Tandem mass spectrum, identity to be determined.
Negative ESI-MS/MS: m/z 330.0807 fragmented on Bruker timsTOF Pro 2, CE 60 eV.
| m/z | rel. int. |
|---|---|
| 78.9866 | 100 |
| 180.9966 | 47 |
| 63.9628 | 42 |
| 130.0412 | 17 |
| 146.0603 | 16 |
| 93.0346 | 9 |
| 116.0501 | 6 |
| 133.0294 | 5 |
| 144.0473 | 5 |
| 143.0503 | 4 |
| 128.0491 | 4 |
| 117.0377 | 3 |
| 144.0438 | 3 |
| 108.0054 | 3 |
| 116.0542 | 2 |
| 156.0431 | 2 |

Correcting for [M-H]-, the parent compound comes out at 330.0807 + 1.0073 = 331.0880 Da.
Elemental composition C17H17NO4S (+0.4 ppm, RDBE 10), picked from 66 formulas within 10 ppm.
With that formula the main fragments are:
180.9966 C8H5O3S-, loss of C9H11NO
146.0603 C9H8NO-, loss of C8H8O3S
143.0503 C10H7O-, loss of C7H9NO3S
130.0412 C9H6O-, loss of C8H10NO3S
116.0501 C8H6N-, loss of C9H10O4S
78.9866 CH3O2S-, loss of C16H13NO2
63.9628 O2S-, loss of C17H16NO2
Structural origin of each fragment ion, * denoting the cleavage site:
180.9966 *C(=O)c1ccccc1S(C)(=O)=O
146.0603 *NC1c2ccccc2CC1O
78.9866 *S(C)(=O)=O
With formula C17H17NO4S, the structure that explains the spectrum is CS(=O)(=O)c1ccccc1C(=O)NC1c2ccccc2CC1O.
